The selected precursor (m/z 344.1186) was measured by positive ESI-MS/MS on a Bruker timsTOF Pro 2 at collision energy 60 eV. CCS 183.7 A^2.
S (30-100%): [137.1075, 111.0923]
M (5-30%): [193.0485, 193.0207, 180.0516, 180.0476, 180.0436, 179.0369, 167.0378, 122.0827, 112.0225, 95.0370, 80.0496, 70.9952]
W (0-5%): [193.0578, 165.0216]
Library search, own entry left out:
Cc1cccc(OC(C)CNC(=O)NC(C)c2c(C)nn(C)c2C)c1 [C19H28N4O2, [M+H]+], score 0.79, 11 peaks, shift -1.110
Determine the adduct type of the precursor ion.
[M+H]+
What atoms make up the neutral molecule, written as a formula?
C16H17N5O2S
Which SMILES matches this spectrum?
C(CNC(=O)c1sc(-c2nnc[nH]2)nc1C)Oc1cccc(C)c1
